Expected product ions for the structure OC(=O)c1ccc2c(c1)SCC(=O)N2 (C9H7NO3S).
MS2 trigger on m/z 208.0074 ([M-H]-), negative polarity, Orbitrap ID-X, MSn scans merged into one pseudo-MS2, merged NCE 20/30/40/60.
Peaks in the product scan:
(41.998 46)[CNO-] (57.975 11)[CNS-] (94.996 4) (118.030 7)[C7H4NO-] (122.007 20)[C6H4NS-] (131.037 3)[C8H5NO-] (134.007 17)[C7H4NS-] (136.022 35)[C7H6NS-] (138.002 3)[C6H4NOS-] (140.017 17)[C6H6NOS-] (164.017 100)[C8H6NOS-] (208.006 12)[C9H6NO3S-]
